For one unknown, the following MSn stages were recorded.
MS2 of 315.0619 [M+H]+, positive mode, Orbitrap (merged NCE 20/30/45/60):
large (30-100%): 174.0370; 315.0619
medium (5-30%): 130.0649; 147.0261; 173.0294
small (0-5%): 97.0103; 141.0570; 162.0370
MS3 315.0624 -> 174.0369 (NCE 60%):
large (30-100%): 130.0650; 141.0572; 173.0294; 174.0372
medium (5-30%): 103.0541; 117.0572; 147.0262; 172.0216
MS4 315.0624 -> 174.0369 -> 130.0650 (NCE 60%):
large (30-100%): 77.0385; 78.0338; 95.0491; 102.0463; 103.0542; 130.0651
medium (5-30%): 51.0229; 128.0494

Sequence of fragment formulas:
C16H15N2OS2+ -(C6H7NOS)-> C10H8NS+ -(CS)-> C9H8N+
Formula: C16H14N2OS2
Smiles: O=C(Cc1cccs1)NCc1cccnc1-c1ccsc1
